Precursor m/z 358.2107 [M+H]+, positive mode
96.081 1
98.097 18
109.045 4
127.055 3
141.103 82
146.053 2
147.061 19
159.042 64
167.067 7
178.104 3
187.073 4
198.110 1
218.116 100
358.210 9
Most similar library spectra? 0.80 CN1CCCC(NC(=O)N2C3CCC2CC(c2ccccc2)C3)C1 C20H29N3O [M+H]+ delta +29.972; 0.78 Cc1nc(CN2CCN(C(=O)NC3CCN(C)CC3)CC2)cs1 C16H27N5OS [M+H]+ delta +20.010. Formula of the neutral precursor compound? C18H26F3N3O. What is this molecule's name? 3-methyl-1-[(piperidin-4-yl)methyl]-3-{1-[2-(trifluoromethyl)phenyl]propan-2-yl}urea. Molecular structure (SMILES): C1CNCCC1CNC(=O)N(C)C(C)Cc1ccccc1C(F)(F)F. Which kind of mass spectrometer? Bruker timsTOF Pro 2. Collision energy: stepped 20/40/60 eV. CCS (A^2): 177.9.
